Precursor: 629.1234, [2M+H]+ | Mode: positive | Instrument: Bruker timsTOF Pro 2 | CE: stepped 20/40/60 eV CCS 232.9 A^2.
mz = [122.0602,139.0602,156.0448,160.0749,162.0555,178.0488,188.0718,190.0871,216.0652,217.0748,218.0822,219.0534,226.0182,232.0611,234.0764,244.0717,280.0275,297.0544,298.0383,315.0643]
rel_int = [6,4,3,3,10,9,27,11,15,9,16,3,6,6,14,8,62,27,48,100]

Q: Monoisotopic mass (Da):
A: 314.0573
Q: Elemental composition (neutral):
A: C12H14N2O6S
Q: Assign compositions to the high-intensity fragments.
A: 315.0643 C12H15N2O6S+; 298.0383 C12H12NO6S+; 280.0275 C12H10NO5S+; 218.0822 C12H12NO3+; 188.0718 C11H10NO2+
Q: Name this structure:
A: 2-[(2-methoxy-5-sulfamoylphenyl)carbamoyl]cyclopropane-1-carboxylic acid
Q: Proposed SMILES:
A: COc1ccc(S(N)(=O)=O)cc1NC(=O)C1CC1C(=O)O
